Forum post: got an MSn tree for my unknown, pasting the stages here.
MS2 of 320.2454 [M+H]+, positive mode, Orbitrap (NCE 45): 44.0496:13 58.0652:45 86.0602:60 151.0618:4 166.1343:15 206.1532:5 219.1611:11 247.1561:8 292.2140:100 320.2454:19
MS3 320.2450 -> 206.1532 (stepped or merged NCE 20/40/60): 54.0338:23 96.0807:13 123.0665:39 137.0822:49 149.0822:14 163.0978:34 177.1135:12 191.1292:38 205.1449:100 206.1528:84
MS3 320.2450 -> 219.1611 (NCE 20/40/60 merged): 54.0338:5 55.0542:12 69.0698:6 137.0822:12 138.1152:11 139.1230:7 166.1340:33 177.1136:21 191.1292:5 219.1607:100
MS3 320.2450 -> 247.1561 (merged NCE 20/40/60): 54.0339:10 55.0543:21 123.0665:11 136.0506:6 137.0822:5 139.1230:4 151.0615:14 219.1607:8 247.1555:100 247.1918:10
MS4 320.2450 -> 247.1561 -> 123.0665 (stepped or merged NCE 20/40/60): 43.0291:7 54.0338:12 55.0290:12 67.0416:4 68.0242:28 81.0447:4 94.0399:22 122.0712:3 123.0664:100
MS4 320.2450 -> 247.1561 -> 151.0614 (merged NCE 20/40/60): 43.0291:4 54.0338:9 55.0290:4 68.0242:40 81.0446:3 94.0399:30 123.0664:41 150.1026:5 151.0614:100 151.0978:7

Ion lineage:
C17H30N5O+ -(C5H11NO)-> C12H19N4+
C17H30N5O+ -(C4H11N)-> C13H19N4O+ -(C8H12O)-> C5H7N4+
C17H30N5O+ -(C4H11N)-> C13H19N4O+ -(C7H12)-> C6H7N4O+
What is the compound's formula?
C17H29N5O
Which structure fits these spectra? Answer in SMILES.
CC1CC(C)CN(c2nnc(C3CCC3)n2CC(=O)N(C)C)C1
